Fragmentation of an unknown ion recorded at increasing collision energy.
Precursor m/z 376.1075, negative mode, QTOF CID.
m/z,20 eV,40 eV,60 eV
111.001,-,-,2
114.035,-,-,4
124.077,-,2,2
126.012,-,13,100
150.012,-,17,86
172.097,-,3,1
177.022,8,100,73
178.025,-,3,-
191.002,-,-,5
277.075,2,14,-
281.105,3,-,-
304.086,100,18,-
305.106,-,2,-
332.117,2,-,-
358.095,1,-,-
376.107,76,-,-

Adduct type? [M-H]-. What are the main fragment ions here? 304.086 C15H15ClN3O2-, 177.022 C9H6ClN2-. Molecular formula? C18H20ClN3O4. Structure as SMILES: O=C(O)CCN(C(=O)c1cnn(-c2ccc(Cl)cc2)c1)C1CCOCC1.
